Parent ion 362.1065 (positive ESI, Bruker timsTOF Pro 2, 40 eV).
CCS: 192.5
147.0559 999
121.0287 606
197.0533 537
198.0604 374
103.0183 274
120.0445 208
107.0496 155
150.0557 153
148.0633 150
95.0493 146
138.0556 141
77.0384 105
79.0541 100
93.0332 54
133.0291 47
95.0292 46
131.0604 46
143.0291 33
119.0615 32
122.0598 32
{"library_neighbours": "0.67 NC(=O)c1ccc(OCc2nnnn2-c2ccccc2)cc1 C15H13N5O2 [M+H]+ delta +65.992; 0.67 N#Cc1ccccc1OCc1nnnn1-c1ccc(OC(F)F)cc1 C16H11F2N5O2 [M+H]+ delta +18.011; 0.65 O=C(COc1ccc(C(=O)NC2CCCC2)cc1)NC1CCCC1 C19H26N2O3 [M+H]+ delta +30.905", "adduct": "[M+H]+", "formula": "C16H13F2N5O3", "precursor_ion": "C16H14F2N5O3+", "fragments": "121.0287 C7H5O2+, 120.0445 C7H6NO+, 103.0183 C7H3O+", "rdbe": "12", "groups": "amide; benzene ring", "smiles": "n1nnn(-c2ccc(OC(F)F)cc2)c1COc1ccc(C(N)=O)cc1"}
